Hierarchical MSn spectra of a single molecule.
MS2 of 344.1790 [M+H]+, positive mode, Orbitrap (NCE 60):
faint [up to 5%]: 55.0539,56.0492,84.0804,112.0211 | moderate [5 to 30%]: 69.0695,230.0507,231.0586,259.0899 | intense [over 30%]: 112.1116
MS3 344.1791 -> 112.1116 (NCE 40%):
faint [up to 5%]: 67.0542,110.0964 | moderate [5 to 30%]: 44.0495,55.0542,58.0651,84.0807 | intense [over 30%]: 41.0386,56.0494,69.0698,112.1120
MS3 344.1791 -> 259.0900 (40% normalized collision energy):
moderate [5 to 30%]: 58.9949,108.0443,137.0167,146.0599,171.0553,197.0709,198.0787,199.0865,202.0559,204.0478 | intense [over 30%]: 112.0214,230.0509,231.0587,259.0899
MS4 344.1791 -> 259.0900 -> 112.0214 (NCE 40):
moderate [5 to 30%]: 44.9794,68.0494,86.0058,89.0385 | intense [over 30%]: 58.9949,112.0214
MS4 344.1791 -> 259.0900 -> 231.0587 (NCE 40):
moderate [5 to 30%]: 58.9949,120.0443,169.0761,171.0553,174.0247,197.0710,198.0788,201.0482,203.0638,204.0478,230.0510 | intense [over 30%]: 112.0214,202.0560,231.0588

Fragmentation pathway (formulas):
C19H26N3OS+ -(C12H12N2OS)-> C7H14N+
C19H26N3OS+ -(C5H11N)-> C14H15N2OS+ -(C2H4)-> C12H11N2OS+
Deduce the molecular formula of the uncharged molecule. C19H25N3OS
Predicted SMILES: CCOc1ccc(-c2ccc(SCCN3CCCCC3)nn2)cc1
